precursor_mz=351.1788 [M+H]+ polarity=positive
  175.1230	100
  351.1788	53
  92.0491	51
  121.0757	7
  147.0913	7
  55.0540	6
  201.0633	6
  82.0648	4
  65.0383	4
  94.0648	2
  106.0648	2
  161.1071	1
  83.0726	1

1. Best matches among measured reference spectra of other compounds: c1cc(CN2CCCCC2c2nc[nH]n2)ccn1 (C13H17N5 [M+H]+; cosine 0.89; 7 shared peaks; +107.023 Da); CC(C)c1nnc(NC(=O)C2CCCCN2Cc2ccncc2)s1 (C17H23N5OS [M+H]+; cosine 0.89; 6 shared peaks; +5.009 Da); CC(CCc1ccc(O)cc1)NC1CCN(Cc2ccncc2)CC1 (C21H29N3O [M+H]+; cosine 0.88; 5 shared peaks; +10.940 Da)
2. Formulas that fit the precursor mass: C12H23FN6O5 (+0.4 ppm), C18H21F3N4 (-0.9 ppm), C17H25F3O4 (+2.9 ppm); 22 CHNOPSFCl formulas within 5 ppm
3. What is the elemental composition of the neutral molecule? C18H21F3N4
4. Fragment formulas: 175.1230 C11H15N2+, 147.0913 C9H11N2+, 121.0757 C7H9N2+, 92.0491 C6H6N+, 55.0540 C4H7+
5. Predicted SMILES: C1CCN(Cc2ccncc2)CC1N(C)c1ncccc1C(F)(F)F
6. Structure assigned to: N-methyl-N-{1-[(pyridin-4-yl)methyl]piperidin-3-yl}-3-(trifluoromethyl)pyridin-2-amine
7. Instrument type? Orbitrap ID-X
8. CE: NCE 20/30/60 merged
